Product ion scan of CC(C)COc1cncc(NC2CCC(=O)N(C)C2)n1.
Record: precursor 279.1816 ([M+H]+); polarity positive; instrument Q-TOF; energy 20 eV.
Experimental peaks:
**strong (>30%)** 178.0980 [C9H12N3O+]; 206.0929 [C10H12N3O2+]; 223.1195 [C10H15N4O2+]; 279.1820 [C14H23N4O2+]
**medium (5-30%)** 139.0870 [C7H11N2O+]
Collision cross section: 170.3
